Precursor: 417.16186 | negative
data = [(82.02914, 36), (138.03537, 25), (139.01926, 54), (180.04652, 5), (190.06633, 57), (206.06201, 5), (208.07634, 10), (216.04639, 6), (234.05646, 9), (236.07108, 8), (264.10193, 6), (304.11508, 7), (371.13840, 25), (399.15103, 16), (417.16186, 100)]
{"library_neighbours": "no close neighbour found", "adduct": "[M-H]-", "neutral_mass": "418.1693", "candidate_formulas": "C25H23FN2O3 (-0.3 ppm), C16H25F2N6O3P (-0.6 ppm), C22H24F2N2O4 (-3.1 ppm); 80 CHNOPSFCl formulas within 5 ppm", "formula": "C25H23FN2O3", "fragments": "399.15103 C25H20FN2O2-; 190.06633 C14H8N-; 82.02914 C4H4NO-", "smiles": "O=C(NCc1ccc(-c2ccccc2)cc1)C1CC(O)CN1C(=O)c1ccc(F)cc1", "instrument": "Orbitrap ID-X", "collision_energy": "NCE 20"}
